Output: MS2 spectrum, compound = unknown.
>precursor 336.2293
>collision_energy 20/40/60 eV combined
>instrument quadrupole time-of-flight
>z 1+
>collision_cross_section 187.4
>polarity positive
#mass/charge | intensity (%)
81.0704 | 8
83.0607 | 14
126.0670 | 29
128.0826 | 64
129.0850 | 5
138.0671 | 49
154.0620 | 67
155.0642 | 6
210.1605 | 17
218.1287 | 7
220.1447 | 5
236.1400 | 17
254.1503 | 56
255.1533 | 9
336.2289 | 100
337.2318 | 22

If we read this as [M+H]+, the neutral should be 336.2293 - 1.0073 = 335.2220 Da.
My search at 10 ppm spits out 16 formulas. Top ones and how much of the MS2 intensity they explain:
C16H34NO4P -1.6 ppm, 83%
C17H34ClNO3 -2.1 ppm, 68%
C18H29N3O3 +3.4 ppm, 89%
Only C18H29N3O3 explains m/z 83.0607, assigning it to C4H7N2+; C16H34NO4P does not.
The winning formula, C18H29N3O3, shows a +3.4 ppm deviation and RDBE 6.
Given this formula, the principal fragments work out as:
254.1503 C12H20N3O3+, loss of C6H10
236.1400 C12H18N3O2+, loss of C6H12O
210.1605 C11H20N3O+, loss of C7H10O2
154.0620 C6H8N3O2+, loss of C12H22O
138.0671 C6H8N3O+, loss of C12H22O2
128.0826 C5H10N3O+, loss of C13H20O2
126.0670 C5H8N3O+, loss of C13H22O2
Observed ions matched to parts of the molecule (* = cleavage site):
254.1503 *n1c(=O)c(NC(=O)C(C)(O)C2CCC2)c(C)n1C
236.1400 *C(=O)Nc1c(C)n(C)n(C2CCCCC2)c1=O
210.1605 *Nc1c(C)n(C)n(C2CCCCC2)c1=O
154.0620 *C(=O)Nc1c(C)n(C)n(*)c1=O
Structure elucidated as C1CCCC(n2c(=O)c(NC(=O)C(C)(O)C3CCC3)c(C)n2C)C1; its formula is C18H29N3O3.
